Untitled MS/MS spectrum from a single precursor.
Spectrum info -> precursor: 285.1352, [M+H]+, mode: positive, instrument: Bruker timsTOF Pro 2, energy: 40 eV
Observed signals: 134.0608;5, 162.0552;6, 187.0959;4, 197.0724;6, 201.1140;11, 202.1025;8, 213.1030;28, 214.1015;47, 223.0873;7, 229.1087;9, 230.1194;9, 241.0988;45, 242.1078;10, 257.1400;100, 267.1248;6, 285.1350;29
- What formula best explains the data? C15H16N4O2
- SMILES: CCc1cc(Nc2ccc3c(c2)NC(=O)C(C)O3)ncn1
